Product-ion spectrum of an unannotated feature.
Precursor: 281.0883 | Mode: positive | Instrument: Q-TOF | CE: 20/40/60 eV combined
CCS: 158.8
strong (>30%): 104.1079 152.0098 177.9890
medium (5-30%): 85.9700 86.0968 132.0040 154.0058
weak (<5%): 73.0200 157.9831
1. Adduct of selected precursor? [M+H]+
2. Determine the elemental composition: C9H14F2N4O2S
3. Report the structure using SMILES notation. CC(C)C(O)CNC(=O)Nc1nnc(C(F)F)s1
